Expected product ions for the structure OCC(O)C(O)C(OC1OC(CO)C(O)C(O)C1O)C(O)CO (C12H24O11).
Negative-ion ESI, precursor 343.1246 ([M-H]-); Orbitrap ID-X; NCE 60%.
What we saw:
high, >30% at m/z 59.014 [C2H3O2-] 71.014 [C3H3O2-].
mid, 5-30% at m/z 85.029 [C4H5O2-] 89.024 [C3H5O3-].
low, <5% at m/z 73.029 [C3H5O2-] 95.014 [C5H3O2-] 101.024 [C4H5O3-] 113.025 [C5H5O3-].
